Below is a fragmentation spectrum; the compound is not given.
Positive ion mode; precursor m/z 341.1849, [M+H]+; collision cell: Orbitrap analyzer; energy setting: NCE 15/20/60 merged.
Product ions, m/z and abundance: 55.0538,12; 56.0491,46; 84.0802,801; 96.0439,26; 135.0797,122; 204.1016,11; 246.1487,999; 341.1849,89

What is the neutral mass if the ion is [M+H]+? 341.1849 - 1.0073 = 340.1776 Da.
We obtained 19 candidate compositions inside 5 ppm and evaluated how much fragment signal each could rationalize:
C14H25N6O2P -0.1 ppm, 100%
C15H25ClN6O -0.6 ppm, 100%
C13H21FN8O2 +1.4 ppm, 100%
C10H22F2N8O3 -2.0 ppm, 94%
C20H24N2O3 -3.1 ppm, 100%
Parsimony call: C20H24N2O3 (-3.1 ppm, RDBE 10) beats C14H25N6O2P, which covers the fragments equally but needs more heteroatom kinds.
Fragment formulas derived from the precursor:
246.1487 C15H20NO2+, loss of C5H5NO
135.0797 C9H11O+, loss of C11H14N2O2
84.0802 C5H10N+, loss of C15H15NO3; tetrahydropyridinium (piperidine type)
56.0491 C3H6N+, loss of C17H19NO3
Which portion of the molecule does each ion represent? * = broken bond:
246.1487 *C1CCCN(C(=O)Cc2ccc(OC)c(C)c2)C1
135.0797 *Cc1ccc(OC)c(C)c1
84.0802 *C1CCCN(*)C1
What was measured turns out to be COc1ccc(CC(=O)N2CCCC(Oc3ccncc3)C2)cc1C, i.e. C20H24N2O3.
